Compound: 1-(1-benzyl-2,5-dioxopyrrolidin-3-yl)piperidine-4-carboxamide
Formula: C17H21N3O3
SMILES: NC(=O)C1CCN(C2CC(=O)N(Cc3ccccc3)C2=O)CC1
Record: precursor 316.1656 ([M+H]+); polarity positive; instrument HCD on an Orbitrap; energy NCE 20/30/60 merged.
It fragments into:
{(316.165 38%); (299.139 100%); (271.144 17%); (217.097 13%); (93.057 18%); (91.054 68%); (83.073 6%); (82.065 7%)}
